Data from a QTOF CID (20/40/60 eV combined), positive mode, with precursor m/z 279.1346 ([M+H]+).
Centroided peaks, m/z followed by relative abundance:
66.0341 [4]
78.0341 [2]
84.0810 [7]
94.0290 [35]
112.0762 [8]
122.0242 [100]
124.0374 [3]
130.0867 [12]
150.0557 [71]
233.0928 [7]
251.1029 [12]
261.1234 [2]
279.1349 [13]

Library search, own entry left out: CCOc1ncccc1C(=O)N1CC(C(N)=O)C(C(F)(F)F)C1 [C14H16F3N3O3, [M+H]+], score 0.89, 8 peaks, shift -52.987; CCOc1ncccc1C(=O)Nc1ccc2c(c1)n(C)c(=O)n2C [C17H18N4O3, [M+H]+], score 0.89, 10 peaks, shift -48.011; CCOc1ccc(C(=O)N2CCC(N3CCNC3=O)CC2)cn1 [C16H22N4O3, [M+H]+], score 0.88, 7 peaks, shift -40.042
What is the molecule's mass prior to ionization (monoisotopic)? 278.1267
Which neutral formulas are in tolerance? C14H18N2O4 (+2.4 ppm), C12H23FN2S2 (-4.8 ppm), C8H19N6O3P (+6.1 ppm), C14H18F4O (-7.4 ppm), C14H19ClN4 (-9.0 ppm); 20 CHNOPSFCl formulas within 10 ppm
Which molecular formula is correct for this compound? C14H18N2O4
Which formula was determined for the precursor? C14H19N2O4+
Identify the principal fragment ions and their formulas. 251.1029 C12H15N2O4+; 233.0928 C12H13N2O3+; 150.0557 C8H8NO2+; 130.0867 C6H12NO2+; 122.0242 C6H4NO2+; 112.0762 C6H10NO+; 94.0290 C5H4NO+; 84.0810 C5H10N+
Is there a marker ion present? 84.0810 = tetrahydropyridinium (piperidine type)
Q: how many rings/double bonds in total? 7
Which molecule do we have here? 1-(2-ethoxypyridine-3-carbonyl)piperidine-3-carboxylic acid
Connectivity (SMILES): CCOc1ncccc1C(=O)N1CCCC(C(=O)O)C1
